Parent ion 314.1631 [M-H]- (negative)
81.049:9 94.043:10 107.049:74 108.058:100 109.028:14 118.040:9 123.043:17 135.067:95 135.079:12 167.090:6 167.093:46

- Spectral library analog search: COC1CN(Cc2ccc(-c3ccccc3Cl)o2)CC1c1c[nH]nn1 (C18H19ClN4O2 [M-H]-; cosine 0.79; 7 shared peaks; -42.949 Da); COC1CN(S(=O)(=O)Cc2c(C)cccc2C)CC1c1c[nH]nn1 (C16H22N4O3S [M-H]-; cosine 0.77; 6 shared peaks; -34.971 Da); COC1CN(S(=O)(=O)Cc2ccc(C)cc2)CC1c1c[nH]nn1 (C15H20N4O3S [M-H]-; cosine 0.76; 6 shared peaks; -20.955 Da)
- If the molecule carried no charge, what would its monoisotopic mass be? 315.1695
- Candidate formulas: C16H21N5O2 (+2.7 ppm), C16H29NOS2 (+4.2 ppm), C12H27ClFN3O3 (-6.7 ppm), C11H21F4N5O (+6.8 ppm); 23 CHNOPSFCl formulas within 10 ppm
- Chemical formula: C16H21N5O2
- Propose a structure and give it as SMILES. COC1CN(C(=O)CCc2cncc(C)c2)CC1c1c[nH]nn1
- MS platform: Bruker timsTOF Pro 2
- CE: 60 eV
- Collision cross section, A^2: 176.0
